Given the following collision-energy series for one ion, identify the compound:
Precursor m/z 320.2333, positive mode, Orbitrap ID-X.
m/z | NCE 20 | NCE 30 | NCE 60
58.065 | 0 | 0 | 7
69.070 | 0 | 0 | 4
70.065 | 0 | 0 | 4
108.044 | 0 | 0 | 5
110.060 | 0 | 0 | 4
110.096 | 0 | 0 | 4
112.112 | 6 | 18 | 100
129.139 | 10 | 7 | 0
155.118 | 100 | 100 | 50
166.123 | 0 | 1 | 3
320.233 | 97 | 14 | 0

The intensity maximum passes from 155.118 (C8H15N2O+) at low energy to 112.112 (C7H14N+) at high energy.
ADDUCT	[M+H]+
FRAGMENTS	155.118 C8H15N2O+; 112.112 C7H14N+
FORMULA	C18H29N3O2
SMILES	CCCCOc1ccc(NC(=O)NCC2CCN(C)CC2)cc1
